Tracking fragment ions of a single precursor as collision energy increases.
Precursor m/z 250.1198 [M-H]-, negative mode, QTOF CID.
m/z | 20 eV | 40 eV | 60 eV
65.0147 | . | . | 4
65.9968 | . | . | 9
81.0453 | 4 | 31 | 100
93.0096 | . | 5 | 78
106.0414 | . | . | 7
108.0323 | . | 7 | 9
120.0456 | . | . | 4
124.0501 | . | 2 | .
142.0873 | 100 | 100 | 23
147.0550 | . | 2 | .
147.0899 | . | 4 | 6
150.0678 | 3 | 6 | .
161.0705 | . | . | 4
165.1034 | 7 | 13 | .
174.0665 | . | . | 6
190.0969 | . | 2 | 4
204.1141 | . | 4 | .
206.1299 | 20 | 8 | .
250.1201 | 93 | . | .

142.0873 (C7H12NO2-) rules the low-energy spectrum, and 81.0453 (C4H5N2-) rules the high-energy one.
{"formula": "C12H17N3O3", "smiles": "Cc1[nH]ncc1C(=O)N1CCC(C(=O)O)CC1C", "name": "rac-(2R,4R)-2-methyl-1-(5-methyl-1H-pyrazole-4-carbonyl)piperidine-4-carboxylic acid"}
